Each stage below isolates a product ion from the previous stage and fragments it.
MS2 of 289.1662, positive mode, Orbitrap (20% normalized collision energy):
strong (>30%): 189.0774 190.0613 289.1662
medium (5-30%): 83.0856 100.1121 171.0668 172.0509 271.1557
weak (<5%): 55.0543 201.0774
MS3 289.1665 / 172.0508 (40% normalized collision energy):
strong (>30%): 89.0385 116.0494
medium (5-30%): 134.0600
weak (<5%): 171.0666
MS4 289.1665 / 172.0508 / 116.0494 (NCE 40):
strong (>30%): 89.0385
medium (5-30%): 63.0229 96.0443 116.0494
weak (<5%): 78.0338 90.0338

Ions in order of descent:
C15H21N4O2+, minus C6H15NO gives C9H6N3O+, minus CN2O gives C8H6N+
Question: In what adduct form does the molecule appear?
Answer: [M+H]+
Question: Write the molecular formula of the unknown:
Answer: C15H20N4O2
Question: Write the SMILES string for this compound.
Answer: c1(-c2cc(C(=O)NC(CO)C(C)CC)[nH]n2)ccccn1
